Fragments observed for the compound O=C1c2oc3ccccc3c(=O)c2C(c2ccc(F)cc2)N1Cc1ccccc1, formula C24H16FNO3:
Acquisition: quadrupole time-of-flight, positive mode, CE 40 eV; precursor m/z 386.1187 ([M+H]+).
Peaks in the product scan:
short	109.0454 [C7H6F+]
medium	262.0869	290.0819 [C18H12NO3+]
tall	91.0545 [C7H7+]
CCS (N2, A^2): 189.2
